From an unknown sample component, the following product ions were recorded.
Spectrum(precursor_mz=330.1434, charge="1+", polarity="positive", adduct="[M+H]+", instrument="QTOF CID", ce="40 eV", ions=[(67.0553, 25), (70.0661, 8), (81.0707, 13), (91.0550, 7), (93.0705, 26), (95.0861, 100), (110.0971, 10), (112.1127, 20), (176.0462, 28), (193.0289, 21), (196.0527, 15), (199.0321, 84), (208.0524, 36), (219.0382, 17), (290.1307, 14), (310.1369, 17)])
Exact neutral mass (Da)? 329.1351. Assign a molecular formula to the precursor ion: C15H19F3N3O2+. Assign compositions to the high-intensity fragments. 310.1369 C15H18F2N3O2+; 219.0382 C8H6F3N2O2+; 208.0524 C9H7FN3O2+; 199.0321 C8H5F2N2O2+; 176.0462 C8H6N3O2+; 112.1127 C7H14N+; 95.0861 C7H11+; 67.0553 C5H7+. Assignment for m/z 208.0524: C9H7FN3O2+. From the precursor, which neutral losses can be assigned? FH (hydrogen fluoride) to 310.1369. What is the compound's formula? C15H18F3N3O2. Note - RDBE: 7. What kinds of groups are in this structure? methoxy, urea, pyridine, pyrrolidine, trifluoromethyl. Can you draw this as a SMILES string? COc1ccc(NC(=O)N2CCC(C3CC3)C2)c(C(F)(F)F)n1.
